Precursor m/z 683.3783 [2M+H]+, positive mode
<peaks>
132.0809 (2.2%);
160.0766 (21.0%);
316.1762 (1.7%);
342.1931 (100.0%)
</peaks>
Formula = C18H23N5O2
Precursor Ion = C36H47N10O4+
Smiles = Cc1nc(C2CC2)ccc1C(=O)N(C)CC1OCCC1c1ncn[nH]1
Instrument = Bruker timsTOF Pro 2
Collision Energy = stepped 20/40/60 eV
Ccs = 252.0
